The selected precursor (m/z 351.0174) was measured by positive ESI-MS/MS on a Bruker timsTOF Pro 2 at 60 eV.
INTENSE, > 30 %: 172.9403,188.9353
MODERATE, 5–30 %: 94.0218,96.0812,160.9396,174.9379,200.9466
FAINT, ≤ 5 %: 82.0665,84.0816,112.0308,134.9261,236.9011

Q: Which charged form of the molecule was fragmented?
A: [M+H]+
Q: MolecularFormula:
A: C12H16BrFN2O2S
Q: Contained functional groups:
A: secondary amine; sulfonamide; benzene ring; pyrrolidine; aryl fluoride; aryl bromide
Q: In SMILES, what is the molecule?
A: CNCC1CCCN1S(=O)(=O)c1ccc(F)cc1Br
